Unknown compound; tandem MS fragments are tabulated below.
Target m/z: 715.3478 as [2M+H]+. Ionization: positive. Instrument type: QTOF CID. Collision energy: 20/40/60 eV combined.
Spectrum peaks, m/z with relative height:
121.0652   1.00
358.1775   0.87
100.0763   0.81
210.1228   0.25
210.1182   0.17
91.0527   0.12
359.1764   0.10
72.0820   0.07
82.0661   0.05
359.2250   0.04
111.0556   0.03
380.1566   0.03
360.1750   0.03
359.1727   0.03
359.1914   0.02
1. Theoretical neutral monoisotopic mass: 357.1689
2. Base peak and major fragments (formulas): 358.1775 C19H24N3O4+; 121.0652 C8H9O+; 100.0763 C5H10NO+
3. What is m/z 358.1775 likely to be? C19H24N3O4+
4. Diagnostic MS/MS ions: 100.0763 = methylene-morpholinium; 91.0527 = benzyl/tropylium
5. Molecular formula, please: C19H23N3O4
6. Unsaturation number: 10
7. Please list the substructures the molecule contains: amide; methoxy; benzene ring; morpholine
8. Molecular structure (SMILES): c1ccc(OC)c(CC(=O)N2CCOC(C)C2c2nc(C3CC3)no2)c1
